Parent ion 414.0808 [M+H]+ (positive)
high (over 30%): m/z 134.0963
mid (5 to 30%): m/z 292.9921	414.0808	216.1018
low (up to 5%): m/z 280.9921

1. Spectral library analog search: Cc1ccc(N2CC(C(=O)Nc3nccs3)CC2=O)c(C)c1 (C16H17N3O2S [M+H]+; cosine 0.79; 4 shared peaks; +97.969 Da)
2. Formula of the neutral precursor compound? C20H20BrN3O2
3. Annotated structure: Cc1ccc(N2CC(C(=O)NN=Cc3ccc(Br)cc3)CC2=O)c(C)c1
4. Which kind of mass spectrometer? Orbitrap ID-X
5. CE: NCE 20%
